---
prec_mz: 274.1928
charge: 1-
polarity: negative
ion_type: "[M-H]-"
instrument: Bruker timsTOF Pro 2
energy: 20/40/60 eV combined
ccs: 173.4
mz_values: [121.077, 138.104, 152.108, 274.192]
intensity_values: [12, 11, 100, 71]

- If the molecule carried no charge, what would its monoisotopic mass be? 275.1998
- What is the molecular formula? C16H25N3O
- Elemental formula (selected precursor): C16H24N3O-
- Main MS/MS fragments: 152.108 C9H14NO-; 138.104 C7H12N3-; 121.077 C7H9N2-
- Name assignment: 2-{bicyclo[2.2.1]heptan-2-yl}-N-[(1S)-1-(1H-imidazol-2-yl)-2-methylpropyl]acetamide
- Give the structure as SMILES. CC(C)C(NC(=O)CC1CC2CCC1C2)c1ncc[nH]1
